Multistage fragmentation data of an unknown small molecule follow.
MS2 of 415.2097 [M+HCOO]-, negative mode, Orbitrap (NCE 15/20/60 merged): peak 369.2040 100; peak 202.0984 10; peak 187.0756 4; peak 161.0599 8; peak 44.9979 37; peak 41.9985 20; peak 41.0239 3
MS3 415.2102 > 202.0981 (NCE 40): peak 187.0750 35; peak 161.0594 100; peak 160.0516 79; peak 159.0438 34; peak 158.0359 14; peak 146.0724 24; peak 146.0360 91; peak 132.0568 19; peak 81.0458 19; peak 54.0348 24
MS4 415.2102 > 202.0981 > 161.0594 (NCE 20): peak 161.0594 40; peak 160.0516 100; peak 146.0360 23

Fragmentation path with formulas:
C20H27N6O4- -(C9H15N3O3)-> C11H12N3O- -(C3H5)-> C8H7N3O-
{"formula": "C19H26N6O2", "smiles": "C(C(=O)NC1CC(=O)N(C2CC2)C1c1ccnn1C)c1c(C)nn(C)c1C"}
